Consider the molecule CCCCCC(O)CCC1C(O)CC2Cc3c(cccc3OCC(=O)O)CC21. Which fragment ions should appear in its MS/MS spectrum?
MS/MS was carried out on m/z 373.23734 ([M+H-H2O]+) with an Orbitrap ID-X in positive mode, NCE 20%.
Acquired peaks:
355.22620 596 C23H31O3+
257.11688 439 C16H17O3+
243.10143 999 C15H15O3+
215.07031 438 C13H11O3+
203.07024 522 C12H11O3+
191.07019 374 C11H11O3+
151.14807 377 C11H19+
95.08544 381 C7H11+
